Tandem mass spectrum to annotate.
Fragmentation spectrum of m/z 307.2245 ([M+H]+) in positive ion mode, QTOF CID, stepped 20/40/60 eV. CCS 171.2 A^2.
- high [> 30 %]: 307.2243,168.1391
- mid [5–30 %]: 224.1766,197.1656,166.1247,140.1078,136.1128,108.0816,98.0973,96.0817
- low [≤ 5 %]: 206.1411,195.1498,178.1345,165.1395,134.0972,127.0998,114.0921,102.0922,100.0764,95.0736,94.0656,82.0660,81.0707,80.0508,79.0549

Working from [M+H]+: M = 307.2245 - 1.0073 = 306.2172 Da.
For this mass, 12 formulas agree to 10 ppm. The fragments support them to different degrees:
C15H26N6O +1.4 ppm, 100%
C12H27FN6O2 -2.4 ppm, 76%
C13H31N4O2P -4.0 ppm, 73%
C14H30N2O5 +5.7 ppm, 20%
C12H30N6OS -9.7 ppm, 72%
Best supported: C15H26N6O, mass error +1.4 ppm, RDBE 6.
MS2 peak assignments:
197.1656 C11H21N2O+, loss of C4H6N4
168.1391 C10H18NO+, loss of C5H9N5
166.1247 C10H16NO+, loss of C5H11N5
140.1078 C8H14NO+, loss of C7H13N5
136.1128 C9H14N+, loss of C6H13N5O
114.0921 C6H12NO+, loss of C9H15N5
108.0816 C7H10N+, loss of C8H17N5O
98.0973 C6H12N+, loss of C9H15N5O
96.0817 C6H10N+, loss of C9H17N5O
Fragment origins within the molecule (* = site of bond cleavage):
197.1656 *CNC1CCCC1N1CCC(OC)C1
168.1391 *C1CCCC1N1CCC(OC)C1
166.1247 *C1CCCC1N1CCC(OC)C1
140.1078 *CCC(*)N1CCC(OC)C1
Candidate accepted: COC1CCN(C2CCCC2NCc2nnnn2C2CC2)C1, C15H26N6O.
